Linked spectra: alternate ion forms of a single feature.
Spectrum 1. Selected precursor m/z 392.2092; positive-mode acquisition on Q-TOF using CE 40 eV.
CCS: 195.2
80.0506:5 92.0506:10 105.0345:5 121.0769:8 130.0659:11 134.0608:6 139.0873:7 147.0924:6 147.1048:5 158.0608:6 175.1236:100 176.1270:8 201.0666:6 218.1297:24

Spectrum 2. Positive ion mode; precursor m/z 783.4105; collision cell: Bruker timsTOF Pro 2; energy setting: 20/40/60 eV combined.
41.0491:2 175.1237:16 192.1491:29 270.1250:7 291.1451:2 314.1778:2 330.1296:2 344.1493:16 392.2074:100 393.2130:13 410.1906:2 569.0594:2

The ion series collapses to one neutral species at 391.2019 from 392.2092 as [M+H]+; 391.2016 from 783.4105 as [2M+H]+.
1. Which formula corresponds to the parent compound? C22H25N5O2
2. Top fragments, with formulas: from the [M+H]+ precursor, 218.1297 C12H16N3O+, 175.1236 C11H15N2+, 130.0659 C9H8N+, 121.0769 C7H9N2+, 92.0506 C6H6N+
3. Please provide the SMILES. Cc1noc(-c2ccccc2)c1NC(=O)NC1CCN(Cc2ccncc2)CC1
